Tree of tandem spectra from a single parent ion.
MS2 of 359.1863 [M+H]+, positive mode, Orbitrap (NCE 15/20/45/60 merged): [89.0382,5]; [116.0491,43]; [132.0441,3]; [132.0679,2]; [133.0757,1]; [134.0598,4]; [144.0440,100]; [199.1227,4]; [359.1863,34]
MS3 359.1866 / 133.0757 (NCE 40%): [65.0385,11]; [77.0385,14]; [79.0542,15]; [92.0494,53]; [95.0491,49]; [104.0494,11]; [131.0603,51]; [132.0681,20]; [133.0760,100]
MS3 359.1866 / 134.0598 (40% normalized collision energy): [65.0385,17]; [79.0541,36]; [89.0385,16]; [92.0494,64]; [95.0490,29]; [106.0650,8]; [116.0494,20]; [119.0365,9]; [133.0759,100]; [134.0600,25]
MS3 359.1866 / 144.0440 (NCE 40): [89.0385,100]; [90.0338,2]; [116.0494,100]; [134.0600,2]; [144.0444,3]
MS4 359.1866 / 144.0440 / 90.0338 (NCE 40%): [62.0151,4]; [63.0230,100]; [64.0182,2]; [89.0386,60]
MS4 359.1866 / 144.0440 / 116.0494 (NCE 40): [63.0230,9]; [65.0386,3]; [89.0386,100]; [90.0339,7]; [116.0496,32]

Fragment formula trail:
C22H23N4O+, minus C14H14N2O gives C8H9N2+
C22H23N4O+, minus C14H15N3 gives C8H8NO+
C22H23N4O+, minus C13H17N3 gives C9H6NO+, minus C3H2O gives C6H4N+
C22H23N4O+, minus C13H17N3 gives C9H6NO+, minus CO gives C8H6N+
Assigned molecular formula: C22H22N4O. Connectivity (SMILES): Cc1cc(C#N)ccc1C(=O)N1CCC(Cc2nc3ccccc3[nH]2)CC1.
